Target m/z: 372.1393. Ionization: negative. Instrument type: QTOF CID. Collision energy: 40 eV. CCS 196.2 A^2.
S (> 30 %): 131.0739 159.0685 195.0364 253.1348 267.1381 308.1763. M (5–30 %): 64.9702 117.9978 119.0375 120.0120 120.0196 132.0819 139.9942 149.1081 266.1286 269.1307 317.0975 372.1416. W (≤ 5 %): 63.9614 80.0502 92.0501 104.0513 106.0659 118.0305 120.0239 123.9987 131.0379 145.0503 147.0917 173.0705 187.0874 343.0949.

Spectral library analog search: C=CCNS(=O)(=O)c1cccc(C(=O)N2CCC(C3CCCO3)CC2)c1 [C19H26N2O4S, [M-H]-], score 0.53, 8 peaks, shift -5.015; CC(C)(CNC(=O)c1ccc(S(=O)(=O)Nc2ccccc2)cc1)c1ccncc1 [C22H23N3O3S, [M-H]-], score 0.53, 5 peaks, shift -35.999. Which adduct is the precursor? [M-H]-. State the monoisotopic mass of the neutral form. 373.1460. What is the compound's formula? C19H23N3O3S. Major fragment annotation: 253.1348 C16H17N2O-, 195.0364 C9H9NO2S-, 159.0685 C10H9NO-, 149.1081 C9H13N2-, 132.0819 C9H10N-, 131.0739 C9H9N-, 120.0120 C3H6NO2S-, 117.9978 C3H4NO2S-. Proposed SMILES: C=CCNS(=O)(=O)c1ccc(C(=O)N2CCn3cccc3C2CC)cc1.
